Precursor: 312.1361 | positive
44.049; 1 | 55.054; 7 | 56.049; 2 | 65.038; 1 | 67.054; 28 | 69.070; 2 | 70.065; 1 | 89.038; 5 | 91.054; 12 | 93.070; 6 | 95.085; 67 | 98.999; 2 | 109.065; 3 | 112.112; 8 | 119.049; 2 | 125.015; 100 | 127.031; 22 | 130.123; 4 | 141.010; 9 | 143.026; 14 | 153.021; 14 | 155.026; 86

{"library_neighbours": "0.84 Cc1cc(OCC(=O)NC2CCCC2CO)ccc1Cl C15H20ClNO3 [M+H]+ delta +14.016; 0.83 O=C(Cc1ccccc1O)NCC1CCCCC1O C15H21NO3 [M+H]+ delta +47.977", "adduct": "[M+H]+", "neutral_mass": "311.1288", "candidate_formulas": "C16H22ClNO3 (0.0 ppm), C8H22N7O2PS (-1.6 ppm), C13H23ClFNO4 (-3.7 ppm); 18 CHNOPSFCl formulas within 5 ppm", "formula": "C16H22ClNO3", "precursor_ion": "C16H23ClNO3+", "fragments": "155.026 C8H8ClO+, 127.031 C7H8Cl+, 125.015 C7H6Cl+, 95.085 C7H11+, 67.054 C5H7+", "groups": "amide, alcohol, methoxy, benzene ring, aryl chloride", "smiles": "COc1ccc(Cl)cc1CC(=O)NC1CCCCC1CO", "instrument": "Orbitrap ID-X", "collision_energy": "60% (normalized)"}
